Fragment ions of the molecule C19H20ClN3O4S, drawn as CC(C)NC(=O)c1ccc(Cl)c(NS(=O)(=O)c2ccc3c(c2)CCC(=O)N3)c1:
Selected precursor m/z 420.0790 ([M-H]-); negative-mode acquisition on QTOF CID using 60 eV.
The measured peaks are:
strong (>30%): 90.0353 [C6H4N-] 145.0535 211.0650 [C10H12ClN2O-] 333.0125 [C15H10ClN2O3S-]
medium (5-30%): 126.0114 [C6H5ClN-] 144.0447 161.0480 169.0173 [C7H6ClN2O-] 175.0875 [C10H11N2O-] 208.0064 [C9H6NO3S-] 210.0228 [C9H8NO3S-] 233.0716 234.0803 235.0881 260.0829 278.0933 305.0156 [C14H10ClN2O2S-] 360.0221 [C16H11ClN3O3S-] 378.0315 [C16H13ClN3O4S-] 404.0470 [C18H15ClN3O4S-]
